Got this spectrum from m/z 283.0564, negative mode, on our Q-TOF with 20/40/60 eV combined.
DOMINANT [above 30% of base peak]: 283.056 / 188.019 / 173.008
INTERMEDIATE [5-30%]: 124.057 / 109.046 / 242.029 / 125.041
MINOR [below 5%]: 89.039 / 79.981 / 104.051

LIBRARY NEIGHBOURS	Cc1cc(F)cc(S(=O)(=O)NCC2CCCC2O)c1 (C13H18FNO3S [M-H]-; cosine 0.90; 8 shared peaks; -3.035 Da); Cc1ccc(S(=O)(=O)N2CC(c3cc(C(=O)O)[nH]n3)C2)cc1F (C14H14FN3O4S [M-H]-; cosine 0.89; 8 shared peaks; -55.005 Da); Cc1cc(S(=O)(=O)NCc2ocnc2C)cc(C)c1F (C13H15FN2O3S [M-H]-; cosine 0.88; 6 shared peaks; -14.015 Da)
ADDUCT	[M-H]-
FORMULA	C12H13FN2O3S
FRAGMENTS	188.019 C7H7FNO2S-; 173.008 C7H6FO2S-; 109.046 C7H6F-
GROUPS	sulfonamide; benzene ring; aryl fluoride
SMILES	Cc1cc(F)cc(S(=O)(=O)NCc2cc(C)no2)c1
NAME	3-fluoro-5-methyl-N-[(3-methyl-1,2-oxazol-5-yl)methyl]benzene-1-sulfonamide
